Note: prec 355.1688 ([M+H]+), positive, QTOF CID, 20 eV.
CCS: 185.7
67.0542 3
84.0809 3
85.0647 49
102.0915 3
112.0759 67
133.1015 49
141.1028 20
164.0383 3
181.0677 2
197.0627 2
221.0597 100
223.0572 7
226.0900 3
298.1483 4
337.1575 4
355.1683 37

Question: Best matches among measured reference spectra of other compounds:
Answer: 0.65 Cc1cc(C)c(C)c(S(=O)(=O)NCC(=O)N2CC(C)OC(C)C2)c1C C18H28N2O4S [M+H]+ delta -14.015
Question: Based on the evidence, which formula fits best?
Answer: C17H26N2O4S
Question: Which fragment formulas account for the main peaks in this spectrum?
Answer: 337.1575 C17H25N2O3S+; 141.1028 C7H13N2O+; 133.1015 C10H13+; 112.0759 C6H10NO+; 85.0647 C5H9O+
Question: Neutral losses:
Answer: H2O (water) to 337.1575
Question: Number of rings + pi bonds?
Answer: 6
Question: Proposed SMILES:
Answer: Cc1cc(C)c(C)c(S(=O)(=O)NCC(=O)NCC2CCCO2)c1C
